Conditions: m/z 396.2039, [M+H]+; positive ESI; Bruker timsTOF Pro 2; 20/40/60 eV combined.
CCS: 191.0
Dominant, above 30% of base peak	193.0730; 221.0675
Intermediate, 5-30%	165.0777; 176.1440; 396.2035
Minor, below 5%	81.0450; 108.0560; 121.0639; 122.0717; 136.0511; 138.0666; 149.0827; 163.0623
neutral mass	395.1957
precursor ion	C21H26N5O3+
formula	C21H25N5O3
name	1-[2-(2-benzylpiperidin-1-yl)-2-oxoethyl]-3,7-dimethyl-2,3,6,7-tetrahydro-1H-purine-2,6-dione
smiles	Cn1cnc2c1c(=O)n(CC(=O)N1CCCCC1Cc1ccccc1)c(=O)n2C
